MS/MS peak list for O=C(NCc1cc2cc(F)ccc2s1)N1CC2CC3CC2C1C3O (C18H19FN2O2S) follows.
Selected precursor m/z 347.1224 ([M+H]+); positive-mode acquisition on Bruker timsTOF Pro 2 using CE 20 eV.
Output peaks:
mass=122.097, height=756
mass=148.076, height=39
mass=165.017, height=126
mass=166.087, height=1000
mass=195.113, height=348
mass=329.112, height=384
mass=347.123, height=984
